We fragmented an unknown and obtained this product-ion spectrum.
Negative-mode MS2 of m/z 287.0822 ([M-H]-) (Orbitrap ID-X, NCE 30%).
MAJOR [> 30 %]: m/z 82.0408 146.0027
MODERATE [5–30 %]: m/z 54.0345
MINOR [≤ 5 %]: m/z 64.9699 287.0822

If [M-H]- is correct, the neutral compound is 287.0822 + 1.0073 = 288.0895 Da.
25 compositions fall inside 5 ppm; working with C10H16N4O4S (+0.9 ppm; RDBE 5).
Can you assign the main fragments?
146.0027 C3H4N3O2S-, loss of C7H11NO2
82.0408 C3H4N3-, loss of C7H11NO4S
54.0345 C3H4N-, loss of C7H11N3O4S
We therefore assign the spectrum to Cn1nncc1S(=O)(=O)N1CCC(C)(C)C1C(=O)O, a compound of formula C10H16N4O4S.
